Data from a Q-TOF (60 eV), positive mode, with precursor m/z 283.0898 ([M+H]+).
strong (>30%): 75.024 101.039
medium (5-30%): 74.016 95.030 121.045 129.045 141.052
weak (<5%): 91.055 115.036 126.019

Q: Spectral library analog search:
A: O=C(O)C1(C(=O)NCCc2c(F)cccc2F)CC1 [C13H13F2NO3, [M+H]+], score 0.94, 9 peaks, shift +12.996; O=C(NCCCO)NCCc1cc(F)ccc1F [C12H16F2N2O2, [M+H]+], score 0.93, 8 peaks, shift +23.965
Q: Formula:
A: C13H12F2N2O3
Q: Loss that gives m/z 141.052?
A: C5H6N2O3
Q: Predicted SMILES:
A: COc1cc(C(=O)NC(C)c2c(F)cccc2F)on1
